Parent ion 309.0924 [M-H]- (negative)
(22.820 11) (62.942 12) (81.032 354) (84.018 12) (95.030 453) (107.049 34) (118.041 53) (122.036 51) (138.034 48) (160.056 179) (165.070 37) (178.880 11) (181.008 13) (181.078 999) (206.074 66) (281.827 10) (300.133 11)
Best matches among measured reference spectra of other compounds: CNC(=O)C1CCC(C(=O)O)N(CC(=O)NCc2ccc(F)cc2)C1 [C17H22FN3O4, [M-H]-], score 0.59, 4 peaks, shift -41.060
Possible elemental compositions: C14H16ClFN4O (0.0 ppm), C12H12F2N6O2 (+2.2 ppm), C12H23O5PS (-2.3 ppm), C14H18F4OS (-5.7 ppm), C15H19O5P (+8.6 ppm); 55 CHNOPSFCl formulas within 10 ppm
Suggest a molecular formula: C14H16ClFN4O
In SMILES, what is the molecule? COC1CC(c2ncn[nH]2)N(Cc2ccc(F)cc2Cl)C1
MS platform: Bruker timsTOF Pro 2
Which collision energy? 40 eV
Collision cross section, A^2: 180.5
